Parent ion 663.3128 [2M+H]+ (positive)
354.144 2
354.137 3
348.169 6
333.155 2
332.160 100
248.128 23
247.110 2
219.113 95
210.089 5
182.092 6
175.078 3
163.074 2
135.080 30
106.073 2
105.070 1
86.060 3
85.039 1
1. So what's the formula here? C17H21N3O4
2. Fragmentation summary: 332.160 C17H22N3O4+; 248.128 C14H18NO3+; 210.089 C9H12N3O3+; 182.092 C8H12N3O2+; 135.080 C9H11O+
3. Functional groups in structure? amide, benzene ring, morpholine
4. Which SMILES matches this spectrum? CCc1ccc(OCC(=O)N2CCOCC2c2nnc(C)o2)cc1
5. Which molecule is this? 2-(4-ethylphenoxy)-1-[3-(5-methyl-1,3,4-oxadiazol-2-yl)morpholin-4-yl]ethan-1-one
6. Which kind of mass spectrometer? Bruker timsTOF Pro 2
7. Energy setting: 40 eV
8. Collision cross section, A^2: 247.1
